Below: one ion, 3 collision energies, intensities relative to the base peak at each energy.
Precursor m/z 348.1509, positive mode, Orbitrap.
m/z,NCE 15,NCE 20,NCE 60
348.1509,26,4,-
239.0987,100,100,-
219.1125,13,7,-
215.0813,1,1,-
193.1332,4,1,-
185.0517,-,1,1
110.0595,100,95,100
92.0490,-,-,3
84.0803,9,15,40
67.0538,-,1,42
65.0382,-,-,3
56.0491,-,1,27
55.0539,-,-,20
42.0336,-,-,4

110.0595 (C6H8NO+) becomes the base peak at high energy, while 239.0987 (C12H13F2N2O+) holds that role at low energy.
Give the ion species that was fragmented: [M+H]+. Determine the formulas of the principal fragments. 239.0987 C12H13F2N2O+; 219.1125 C12H15N2O2+; 110.0595 C6H8NO+; 84.0803 C5H10N+; 67.0538 C5H7+; 56.0491 C3H6N+; 55.0539 C4H7+. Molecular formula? C18H19F2N3O2. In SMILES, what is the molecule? Cc1cccc(OC2CCN(C(=O)Nc3c(F)cccc3F)CC2)n1.
